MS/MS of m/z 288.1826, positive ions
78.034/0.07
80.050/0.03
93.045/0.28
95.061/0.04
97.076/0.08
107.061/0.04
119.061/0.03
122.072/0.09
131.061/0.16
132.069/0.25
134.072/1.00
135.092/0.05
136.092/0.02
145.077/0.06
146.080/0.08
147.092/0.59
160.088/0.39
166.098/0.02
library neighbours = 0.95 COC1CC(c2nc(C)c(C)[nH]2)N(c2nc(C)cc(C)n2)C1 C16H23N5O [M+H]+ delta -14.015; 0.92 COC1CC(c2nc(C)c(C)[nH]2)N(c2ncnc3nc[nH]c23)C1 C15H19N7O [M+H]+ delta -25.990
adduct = [M+H]+
formula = C15H21N5O
fragments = 160.088 C9H10N3+, 147.092 C9H11N2+, 134.072 C7H8N3+, 132.069 C8H8N2+, 93.045 C5H5N2+
smiles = COC1CC(c2nc(C)c(C)[nH]2)N(c2nccc(C)n2)C1
name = 2-[(2S,4R)-2-(4,5-dimethyl-1H-imidazol-2-yl)-4-methoxypyrrolidin-1-yl]-4-methylpyrimidine
instrument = Bruker timsTOF Pro 2
collision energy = 60 eV
ccs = 166.6
